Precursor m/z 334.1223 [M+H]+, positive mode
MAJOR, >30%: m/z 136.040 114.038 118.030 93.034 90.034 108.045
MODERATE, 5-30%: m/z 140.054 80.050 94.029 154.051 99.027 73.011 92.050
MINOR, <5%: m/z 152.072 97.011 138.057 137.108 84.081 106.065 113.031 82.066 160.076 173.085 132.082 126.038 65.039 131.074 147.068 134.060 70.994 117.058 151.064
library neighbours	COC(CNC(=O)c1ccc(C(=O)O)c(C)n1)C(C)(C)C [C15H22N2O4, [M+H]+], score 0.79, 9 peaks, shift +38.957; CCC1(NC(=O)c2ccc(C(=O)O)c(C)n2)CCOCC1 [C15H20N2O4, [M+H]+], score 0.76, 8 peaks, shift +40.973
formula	C16H19N3O3S
smiles	Cc1nc(C)c(C(C)N(C)C(=O)c2ccc(C(=O)O)c(C)n2)s1
instrument	Bruker timsTOF Pro 2
collision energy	60 eV
ccs	182.3
